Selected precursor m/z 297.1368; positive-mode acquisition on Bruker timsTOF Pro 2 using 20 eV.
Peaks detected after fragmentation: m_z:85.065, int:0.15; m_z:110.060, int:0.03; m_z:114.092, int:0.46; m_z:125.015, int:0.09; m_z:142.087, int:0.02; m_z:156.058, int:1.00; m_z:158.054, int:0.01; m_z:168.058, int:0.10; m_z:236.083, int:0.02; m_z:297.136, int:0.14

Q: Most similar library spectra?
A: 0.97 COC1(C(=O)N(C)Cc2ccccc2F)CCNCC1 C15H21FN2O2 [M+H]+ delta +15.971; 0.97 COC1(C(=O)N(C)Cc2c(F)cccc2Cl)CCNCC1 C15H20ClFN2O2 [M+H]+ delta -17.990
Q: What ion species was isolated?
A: [M+H]+
Q: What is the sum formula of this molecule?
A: C15H21ClN2O2
Q: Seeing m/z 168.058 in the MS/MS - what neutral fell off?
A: C6H11NO2
Q: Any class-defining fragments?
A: 125.015 = chlorobenzyl
Q: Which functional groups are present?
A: amide, methoxy, secondary amine, benzene ring, piperidine, aryl chloride
Q: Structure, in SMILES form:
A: COC1(C(=O)N(C)Cc2ccccc2Cl)CCNCC1
Q: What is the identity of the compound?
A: N-[(2-chlorophenyl)methyl]-4-methoxy-N-methylpiperidine-4-carboxamide
